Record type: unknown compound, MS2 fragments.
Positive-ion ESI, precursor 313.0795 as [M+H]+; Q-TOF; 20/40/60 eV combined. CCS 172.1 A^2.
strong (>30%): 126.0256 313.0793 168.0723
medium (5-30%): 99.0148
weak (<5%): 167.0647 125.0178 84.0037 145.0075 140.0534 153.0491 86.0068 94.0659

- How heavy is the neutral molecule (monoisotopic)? 312.0715
- Calculated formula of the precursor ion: C12H17N4O2S2+
- Which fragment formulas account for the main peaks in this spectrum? 168.0723 C8H12N2S+, 126.0256 C5H6N2S+, 99.0148 C4H5NS+
- What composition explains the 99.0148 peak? C4H5NS+
- What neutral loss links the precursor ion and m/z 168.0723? C4H5N2O2S
- Formula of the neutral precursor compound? C12H16N4O2S2
- Total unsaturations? 7
- Anyone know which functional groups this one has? aniline nitrogen, sulfonamide, pyrazole, thiazole
- Structural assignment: CC1CCc2nc(NS(=O)(=O)c3cnn(C)c3)sc2C1
- Putative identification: 1-methyl-N-(6-methyl-4,5,6,7-tetrahydro-1,3-benzothiazol-2-yl)-1H-pyrazole-4-sulfonamide
